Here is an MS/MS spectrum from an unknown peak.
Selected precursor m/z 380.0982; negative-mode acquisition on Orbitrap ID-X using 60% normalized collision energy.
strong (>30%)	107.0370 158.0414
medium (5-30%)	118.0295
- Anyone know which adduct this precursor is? [M+Cl]-
- What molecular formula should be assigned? C18H17F2N3O2
- Groups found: urea, benzene ring, indole
- SMILES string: c1cccc2c(NC(=O)Nc3ccc(OC(F)F)cc3)cn(CC)c12
